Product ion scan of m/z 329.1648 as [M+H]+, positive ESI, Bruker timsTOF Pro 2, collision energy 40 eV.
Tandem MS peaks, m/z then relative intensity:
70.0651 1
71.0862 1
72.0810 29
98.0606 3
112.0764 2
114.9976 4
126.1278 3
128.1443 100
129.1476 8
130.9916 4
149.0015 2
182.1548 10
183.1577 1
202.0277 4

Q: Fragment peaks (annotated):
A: 202.0277 C6H8N3O3S+; 182.1548 C11H20NO+; 130.9916 C3H3N2O2S+; 128.1443 C8H18N+; 114.9976 C3H3N2OS+; 72.0810 C4H10N+
Q: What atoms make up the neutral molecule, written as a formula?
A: C14H24N4O3S
Q: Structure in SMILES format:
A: CC(C)CCN(C(=O)CCn1cc(S(N)(=O)=O)cn1)C1CC1
